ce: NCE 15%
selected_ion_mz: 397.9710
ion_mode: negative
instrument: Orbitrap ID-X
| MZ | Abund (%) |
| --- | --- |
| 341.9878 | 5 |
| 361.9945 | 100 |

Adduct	[M+Cl]-
Formula	C15H11BrFN3O2
Fragments	361.9945 C15H10BrFN3O2-; 341.9878 C15H9BrN3O2-
Groups	phenol; methoxy; aniline nitrogen; benzene ring; pyrimidine; aryl fluoride; aryl bromide
Smiles	COc1cc2c(Nc3ccc(Br)cc3F)ncnc2cc1O
